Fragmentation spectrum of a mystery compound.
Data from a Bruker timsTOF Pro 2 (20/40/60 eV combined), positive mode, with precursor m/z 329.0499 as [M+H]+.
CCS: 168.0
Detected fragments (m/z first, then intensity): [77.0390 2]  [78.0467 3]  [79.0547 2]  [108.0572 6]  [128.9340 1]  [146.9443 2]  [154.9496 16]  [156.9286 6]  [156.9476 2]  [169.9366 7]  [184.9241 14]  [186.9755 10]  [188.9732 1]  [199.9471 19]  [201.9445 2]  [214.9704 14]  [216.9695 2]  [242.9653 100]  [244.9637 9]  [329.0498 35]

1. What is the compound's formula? C13H17BrN2O3
2. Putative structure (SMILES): COc1cc(C(=O)N2CCC(N)C2)cc(OC)c1Br
